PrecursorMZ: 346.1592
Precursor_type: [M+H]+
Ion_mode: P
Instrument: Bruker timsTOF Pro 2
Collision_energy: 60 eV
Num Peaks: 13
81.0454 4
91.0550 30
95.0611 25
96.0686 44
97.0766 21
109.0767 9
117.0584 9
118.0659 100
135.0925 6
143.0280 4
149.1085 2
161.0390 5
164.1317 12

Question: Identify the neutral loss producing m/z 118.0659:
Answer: C10H16N2O2S
Question: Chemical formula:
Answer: C18H23N3O2S
Question: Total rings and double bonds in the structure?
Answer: 9
Question: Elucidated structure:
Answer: C1CCC1Cn1nc(C)c(S(=O)(=O)N2CCc3ccccc32)c1C
